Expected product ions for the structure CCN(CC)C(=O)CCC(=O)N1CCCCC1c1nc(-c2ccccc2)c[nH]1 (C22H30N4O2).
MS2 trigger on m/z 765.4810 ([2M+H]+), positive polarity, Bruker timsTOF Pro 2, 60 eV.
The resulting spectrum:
strong (>30%): 156.1019
medium (5-30%): 228.1482 310.1565
Ion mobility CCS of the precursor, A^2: 280.9
